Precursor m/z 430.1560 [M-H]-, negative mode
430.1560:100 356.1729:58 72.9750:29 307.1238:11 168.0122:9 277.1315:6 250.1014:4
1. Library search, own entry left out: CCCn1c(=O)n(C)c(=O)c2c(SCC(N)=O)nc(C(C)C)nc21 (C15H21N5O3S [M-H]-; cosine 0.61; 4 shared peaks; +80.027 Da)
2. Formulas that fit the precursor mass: C16H28ClF2N3O6 (-0.4 ppm), C11H27FN9O4PS (+1.0 ppm), C20H25N5O4S (+1.3 ppm), C22H26ClF4NO (-1.5 ppm), C13H27F6N5S2 (+4.8 ppm); 83 CHNOPSFCl formulas within 5 ppm
3. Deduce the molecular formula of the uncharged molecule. C20H25N5O4S
4. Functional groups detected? amide; thioether; furan; pyrimidine
5. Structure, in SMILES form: Cn1c(=O)c2c(SCC(=O)NCc3ccco3)nc(CC(C)(C)C)nc2n(C)c1=O
6. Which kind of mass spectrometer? Orbitrap ID-X
7. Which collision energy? NCE 20
